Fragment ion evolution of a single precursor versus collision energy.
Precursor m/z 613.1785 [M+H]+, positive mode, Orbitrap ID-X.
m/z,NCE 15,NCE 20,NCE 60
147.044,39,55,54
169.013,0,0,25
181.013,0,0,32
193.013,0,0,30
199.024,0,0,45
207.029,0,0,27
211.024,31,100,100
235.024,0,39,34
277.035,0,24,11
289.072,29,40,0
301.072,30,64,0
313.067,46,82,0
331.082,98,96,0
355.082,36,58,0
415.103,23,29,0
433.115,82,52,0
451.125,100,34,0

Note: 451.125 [C21H23O11+] is the top peak at low CE, replaced by 211.024 [C9H7O6+] once the energy is high.
Fragments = 451.125 C21H23O11+, 433.115 C21H21O10+, 415.103 C21H19O9+, 355.082 C19H15O7+, 331.082 C17H15O7+, 301.072 C16H13O6+, 289.072 C15H13O6+, 277.035 C13H9O7+
Formula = C27H32O16
Name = Hydroxysafflor Yellow A
Smiles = O=C1C(=C(O)C=Cc2ccc(O)cc2)C(O)=C(C2OC(CO)C(O)C(O)C2O)C(=O)C1(O)C1OC(CO)C(O)C(O)C1O
Reported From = Carthamus tinctorius
